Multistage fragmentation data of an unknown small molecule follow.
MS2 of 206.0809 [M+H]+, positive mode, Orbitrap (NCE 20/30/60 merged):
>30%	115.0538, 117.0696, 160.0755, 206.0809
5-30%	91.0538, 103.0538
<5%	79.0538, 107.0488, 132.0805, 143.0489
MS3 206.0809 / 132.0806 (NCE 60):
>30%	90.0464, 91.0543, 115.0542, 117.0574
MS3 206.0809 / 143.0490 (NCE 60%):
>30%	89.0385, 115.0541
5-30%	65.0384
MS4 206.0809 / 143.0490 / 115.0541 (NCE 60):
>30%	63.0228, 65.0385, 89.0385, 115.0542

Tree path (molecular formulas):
C11H12NO3+, minus C2H2O3 gives C9H10N+
C11H12NO3+, minus CH5NO2 gives C10H7O+, minus CO gives C9H7+
Formula: C11H11NO3
Smiles: O=C1CC(C(=O)O)(c2ccccc2)CN1
